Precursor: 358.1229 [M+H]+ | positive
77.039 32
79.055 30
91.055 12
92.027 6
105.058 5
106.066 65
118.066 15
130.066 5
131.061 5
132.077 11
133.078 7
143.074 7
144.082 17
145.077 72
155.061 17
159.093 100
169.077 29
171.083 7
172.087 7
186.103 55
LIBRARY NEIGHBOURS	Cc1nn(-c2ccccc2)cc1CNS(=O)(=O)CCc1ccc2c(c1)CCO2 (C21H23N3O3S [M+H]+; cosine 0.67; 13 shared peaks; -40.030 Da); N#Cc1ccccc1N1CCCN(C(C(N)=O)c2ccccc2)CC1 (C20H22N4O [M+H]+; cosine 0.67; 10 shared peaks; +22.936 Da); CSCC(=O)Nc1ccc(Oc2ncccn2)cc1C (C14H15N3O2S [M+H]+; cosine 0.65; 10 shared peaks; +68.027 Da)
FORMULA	C18H19N3O3S
FRAGMENTS	186.103 C11H12N3+; 159.093 C10H11N2+; 77.039 C6H5+
DIAGNOSTIC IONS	77.039 = phenyl
SMILES	COc1ccc(S(=O)(=O)Nc2cc(C)nn2-c2ccc(C)cc2)cc1
INSTRUMENT	Bruker timsTOF Pro 2
COLLISION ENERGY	60 eV
CCS	186.8
